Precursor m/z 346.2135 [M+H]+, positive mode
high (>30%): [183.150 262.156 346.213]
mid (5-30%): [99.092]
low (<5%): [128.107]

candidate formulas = C9H28FN9O2S (-2.5 ppm), C18H32ClNO3 (-2.5 ppm), C19H27N3O3 (+2.8 ppm), C14H27F4N3O2 (+6.6 ppm); 27 CHNOPSFCl formulas within 10 ppm
formula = C19H27N3O3
fragments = 262.156 C14H20N3O2+; 183.150 C10H19N2O+; 99.092 C5H11N2+
smiles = CCCCC(=O)N1CCN(CC(=O)N2CCOc3ccccc32)CC1
name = 1-{4-[2-(3,4-dihydro-2H-1,4-benzoxazin-4-yl)-2-oxoethyl]piperazin-1-yl}pentan-1-one
instrument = Bruker timsTOF Pro 2
collision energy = 20 eV
ccs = 193.2
